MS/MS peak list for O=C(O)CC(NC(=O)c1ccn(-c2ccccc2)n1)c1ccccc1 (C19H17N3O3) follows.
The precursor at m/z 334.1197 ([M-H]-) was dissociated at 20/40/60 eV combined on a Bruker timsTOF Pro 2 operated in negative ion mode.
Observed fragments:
{334.120: 1.000 = C19H16N3O3-; 143.062: 0.842 = C9H7N2-; 186.067: 0.736 = C10H8N3O-; 92.051: 0.365; 116.051: 0.034 = C8H6N-; 147.046: 0.023 = C9H7O2-}
Ion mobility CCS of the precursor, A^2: 191.0
